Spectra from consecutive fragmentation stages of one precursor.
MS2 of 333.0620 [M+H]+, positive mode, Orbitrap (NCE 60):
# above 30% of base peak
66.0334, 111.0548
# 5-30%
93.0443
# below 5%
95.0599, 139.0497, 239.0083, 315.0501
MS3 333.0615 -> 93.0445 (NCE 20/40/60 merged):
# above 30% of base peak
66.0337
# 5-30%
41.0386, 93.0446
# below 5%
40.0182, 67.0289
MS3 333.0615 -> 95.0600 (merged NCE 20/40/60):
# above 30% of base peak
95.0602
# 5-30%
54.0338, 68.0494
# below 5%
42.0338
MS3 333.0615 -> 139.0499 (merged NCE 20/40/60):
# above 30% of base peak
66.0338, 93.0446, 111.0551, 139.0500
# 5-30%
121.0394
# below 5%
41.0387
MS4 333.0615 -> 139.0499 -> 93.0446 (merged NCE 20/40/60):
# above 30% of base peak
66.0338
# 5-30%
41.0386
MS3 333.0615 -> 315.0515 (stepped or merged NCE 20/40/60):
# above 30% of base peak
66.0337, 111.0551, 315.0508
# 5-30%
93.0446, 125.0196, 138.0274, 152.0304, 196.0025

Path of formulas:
C15H11F2N4OS+ -(C10H6F2N2OS)-> C5H5N2+
C15H11F2N4OS+ -(C10H4F2N2OS)-> C5H7N2+
C15H11F2N4OS+ -(H2O)-> C15H9F2N4S+
1. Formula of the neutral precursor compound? C15H10F2N4OS
2. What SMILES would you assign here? c1cc(F)cc(F)c1-c1csc(NC(=O)c2cncc(C)n2)n1
